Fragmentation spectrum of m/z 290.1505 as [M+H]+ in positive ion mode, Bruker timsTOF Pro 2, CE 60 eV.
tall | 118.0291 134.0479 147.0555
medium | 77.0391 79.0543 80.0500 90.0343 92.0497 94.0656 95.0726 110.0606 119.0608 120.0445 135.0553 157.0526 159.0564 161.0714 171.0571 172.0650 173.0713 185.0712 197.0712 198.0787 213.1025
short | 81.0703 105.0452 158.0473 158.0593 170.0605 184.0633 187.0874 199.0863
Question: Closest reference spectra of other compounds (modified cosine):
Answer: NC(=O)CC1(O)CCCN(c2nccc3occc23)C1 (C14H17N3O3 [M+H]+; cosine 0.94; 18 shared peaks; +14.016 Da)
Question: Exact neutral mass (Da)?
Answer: 289.1426
Question: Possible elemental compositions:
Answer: C15H19N3O3 (+2.0 ppm), C13H21F2N3S (+2.8 ppm), C12H23N3O3S (-9.6 ppm); 19 CHNOPSFCl formulas within 10 ppm
Question: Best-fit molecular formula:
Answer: C15H19N3O3
Question: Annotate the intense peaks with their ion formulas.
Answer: 185.0712 C11H9N2O+; 147.0555 C8H7N2O+; 135.0553 C7H7N2O+; 134.0479 C7H6N2O+; 118.0291 C7H4NO+
Question: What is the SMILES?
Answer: CNC(=O)CC1(O)CCCN(c2nccc3occc23)C1
